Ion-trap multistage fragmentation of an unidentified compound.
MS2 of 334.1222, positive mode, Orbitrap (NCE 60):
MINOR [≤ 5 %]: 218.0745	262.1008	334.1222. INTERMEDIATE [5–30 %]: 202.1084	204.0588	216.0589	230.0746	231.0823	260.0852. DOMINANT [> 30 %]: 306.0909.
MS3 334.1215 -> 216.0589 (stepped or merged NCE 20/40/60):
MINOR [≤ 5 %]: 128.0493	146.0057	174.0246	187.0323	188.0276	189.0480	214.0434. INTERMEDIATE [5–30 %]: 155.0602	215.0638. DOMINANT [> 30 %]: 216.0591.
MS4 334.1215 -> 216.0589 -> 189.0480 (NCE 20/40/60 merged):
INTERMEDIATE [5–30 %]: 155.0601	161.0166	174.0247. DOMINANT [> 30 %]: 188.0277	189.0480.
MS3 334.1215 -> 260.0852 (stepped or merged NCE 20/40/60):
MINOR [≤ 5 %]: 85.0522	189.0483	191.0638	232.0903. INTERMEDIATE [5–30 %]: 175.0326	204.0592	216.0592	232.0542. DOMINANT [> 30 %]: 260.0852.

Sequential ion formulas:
C16H20N3O3S+ -(C5H10O3)-> C11H10N3S+ -(CHN)-> C10H9N2S+
C16H20N3O3S+ -(C3H6O2)-> C13H14N3OS+
Ionized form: [M+H]+
Neutral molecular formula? C16H19N3O3S
Assigned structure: CCOC(=O)C1CCc2sc3ncnc(N4CCOCC4)c3c21
